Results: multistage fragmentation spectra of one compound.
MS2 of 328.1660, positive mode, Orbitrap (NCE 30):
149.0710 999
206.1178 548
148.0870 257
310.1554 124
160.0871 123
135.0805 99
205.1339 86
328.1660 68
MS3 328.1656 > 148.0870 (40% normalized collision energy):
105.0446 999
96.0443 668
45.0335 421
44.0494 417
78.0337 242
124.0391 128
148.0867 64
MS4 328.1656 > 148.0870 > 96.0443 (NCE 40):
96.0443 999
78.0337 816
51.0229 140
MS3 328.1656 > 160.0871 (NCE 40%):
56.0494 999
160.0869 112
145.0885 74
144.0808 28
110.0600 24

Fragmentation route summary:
C18H22N3O3+ -(C10H12O3)-> C8H10N3+
C18H22N3O3+ -(C9H12O3)-> C9H10N3+
Give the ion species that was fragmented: [M+H]+. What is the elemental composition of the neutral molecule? C18H21N3O3. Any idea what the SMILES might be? Cc1ccc(OCC(=O)NCCNC(=O)c2ccccn2)cc1C.
